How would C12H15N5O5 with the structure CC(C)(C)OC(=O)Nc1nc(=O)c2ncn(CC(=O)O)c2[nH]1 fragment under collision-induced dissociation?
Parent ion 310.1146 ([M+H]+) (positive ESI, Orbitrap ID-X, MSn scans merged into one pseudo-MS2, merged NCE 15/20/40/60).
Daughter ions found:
strong (>30%): 210.0621 152.0565
medium (5-30%): 254.0518 135.0300 164.0566 94.0399 211.0462 55.0290 167.0563 119.0351
weak (<5%): 124.0504 153.0405
